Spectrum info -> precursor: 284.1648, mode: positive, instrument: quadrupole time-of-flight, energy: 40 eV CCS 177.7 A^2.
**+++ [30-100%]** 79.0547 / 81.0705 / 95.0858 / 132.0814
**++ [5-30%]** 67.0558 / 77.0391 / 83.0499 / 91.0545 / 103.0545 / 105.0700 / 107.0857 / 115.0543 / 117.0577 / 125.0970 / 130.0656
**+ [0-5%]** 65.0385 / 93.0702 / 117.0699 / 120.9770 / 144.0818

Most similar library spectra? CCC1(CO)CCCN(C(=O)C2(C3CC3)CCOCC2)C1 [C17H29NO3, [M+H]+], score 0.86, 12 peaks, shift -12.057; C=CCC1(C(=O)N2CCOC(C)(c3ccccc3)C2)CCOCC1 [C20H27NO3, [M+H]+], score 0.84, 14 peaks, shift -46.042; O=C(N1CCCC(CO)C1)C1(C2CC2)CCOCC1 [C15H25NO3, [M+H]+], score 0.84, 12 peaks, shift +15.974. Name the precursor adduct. [M+H-NH3]+. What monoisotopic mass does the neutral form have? 300.1838. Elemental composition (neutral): C18H24N2O2. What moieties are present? amide; primary amine; benzene ring. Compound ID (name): N-[(1R,2R)-1-amino-2,3-dihydro-1H-inden-2-yl]-4-cyclopropyloxane-4-carboxamide. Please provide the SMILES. NC1c2ccccc2CC1NC(=O)C1(C2CC2)CCOCC1.
